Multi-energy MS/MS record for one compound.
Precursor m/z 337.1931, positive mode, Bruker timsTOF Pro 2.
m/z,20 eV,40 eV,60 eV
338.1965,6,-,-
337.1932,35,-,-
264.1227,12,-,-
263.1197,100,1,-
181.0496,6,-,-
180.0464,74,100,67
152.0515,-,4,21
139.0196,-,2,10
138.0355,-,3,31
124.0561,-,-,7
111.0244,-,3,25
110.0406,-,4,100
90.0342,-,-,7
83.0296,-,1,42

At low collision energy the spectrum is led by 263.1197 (C14H16FN2O2+); at high energy, 110.0406 (C6H5FN+) takes over.
Question: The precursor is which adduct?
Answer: [M+H]+
Question: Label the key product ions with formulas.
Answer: 263.1197 C14H16FN2O2+, 180.0464 C9H7FNO2+, 152.0515 C8H7FNO+, 138.0355 C7H5FNO+, 110.0406 C6H5FN+
Question: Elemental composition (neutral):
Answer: C18H25FN2O3
Question: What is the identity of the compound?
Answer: N-{4-fluoro-3-[4-(2-methylpropoxy)piperidine-1-carbonyl]phenyl}acetamide
Question: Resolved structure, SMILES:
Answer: CC(=O)Nc1ccc(F)c(C(=O)N2CCC(OCC(C)C)CC2)c1
